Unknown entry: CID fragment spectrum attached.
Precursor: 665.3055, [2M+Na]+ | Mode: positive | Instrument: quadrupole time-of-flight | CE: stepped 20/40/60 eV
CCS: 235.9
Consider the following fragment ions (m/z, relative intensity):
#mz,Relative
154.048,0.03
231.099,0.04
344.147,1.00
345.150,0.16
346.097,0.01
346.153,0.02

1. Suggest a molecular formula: C17H23NO5
2. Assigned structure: COc1ccc(CCCCC(=O)N2CCOCC2C(=O)O)cc1
3. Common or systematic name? 4-[5-(4-methoxyphenyl)pentanoyl]morpholine-3-carboxylic acid
